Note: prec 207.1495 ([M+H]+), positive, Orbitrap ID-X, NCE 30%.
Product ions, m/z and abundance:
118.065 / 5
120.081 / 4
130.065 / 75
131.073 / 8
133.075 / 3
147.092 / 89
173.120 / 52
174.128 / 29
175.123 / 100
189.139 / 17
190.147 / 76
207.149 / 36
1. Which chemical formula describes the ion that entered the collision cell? C12H19N2O+
2. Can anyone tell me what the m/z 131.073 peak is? C9H9N+
3. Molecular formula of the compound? C12H18N2O
4. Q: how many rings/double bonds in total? 5
5. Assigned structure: CCCCc1ccc(N=CNO)c(C)c1
